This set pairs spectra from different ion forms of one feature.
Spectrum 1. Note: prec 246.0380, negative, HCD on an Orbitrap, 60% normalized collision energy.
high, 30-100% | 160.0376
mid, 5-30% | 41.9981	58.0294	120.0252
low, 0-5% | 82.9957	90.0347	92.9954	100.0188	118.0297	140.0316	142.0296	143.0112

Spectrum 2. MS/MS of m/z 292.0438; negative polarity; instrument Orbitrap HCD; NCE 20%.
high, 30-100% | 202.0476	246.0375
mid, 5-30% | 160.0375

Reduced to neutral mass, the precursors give 247.0453 from 246.0380 as [M-H]-; 247.0456 from 292.0438 as [M+HCOO]-.
Question: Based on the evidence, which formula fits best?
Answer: C10H8F3NO3
Question: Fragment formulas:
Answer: from the [M+HCOO]- precursor, 246.0375 C10H7F3NO3-; 202.0476 C9H7F3NO-; 160.0375 C7H5F3N-
Question: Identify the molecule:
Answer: 3-acetamido-5-(trifluoromethyl)benzoic acid
Question: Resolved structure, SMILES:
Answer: CC(=O)Nc1cc(C(=O)O)cc(C(F)(F)F)c1
